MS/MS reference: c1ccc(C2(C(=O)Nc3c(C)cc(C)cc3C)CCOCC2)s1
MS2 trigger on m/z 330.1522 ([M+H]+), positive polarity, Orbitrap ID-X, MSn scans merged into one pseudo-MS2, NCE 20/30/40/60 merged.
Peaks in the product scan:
strong (>30%): 109.010 [C6H5S+] 167.052 [C9H11OS+]
medium (5-30%): 65.038 [C5H5+] 97.010 [C5H5S+] 111.026 [C6H7S+] 123.026 [C7H7S+] 137.042 [C8H9S+] 330.153 [C19H24NO2S+]
weak (<5%): 83.049 [C5H7O+] 136.112 [C9H14N+] 139.021 [C7H7OS+] 149.042 [C9H9S+]
